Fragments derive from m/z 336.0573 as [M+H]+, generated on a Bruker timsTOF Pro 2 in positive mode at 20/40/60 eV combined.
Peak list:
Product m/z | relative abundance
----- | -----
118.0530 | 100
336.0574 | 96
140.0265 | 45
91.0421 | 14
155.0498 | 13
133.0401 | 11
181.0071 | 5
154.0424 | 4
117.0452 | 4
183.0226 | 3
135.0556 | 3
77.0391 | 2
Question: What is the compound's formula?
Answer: C15H14ClN3O2S
Question: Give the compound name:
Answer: N-(2-chlorophenyl)-N-ethyl-1H-pyrrolo[2,3-b]pyridine-3-sulfonamide
Question: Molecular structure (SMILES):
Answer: CCN(c1ccccc1Cl)S(=O)(=O)c1c[nH]c2ncccc12
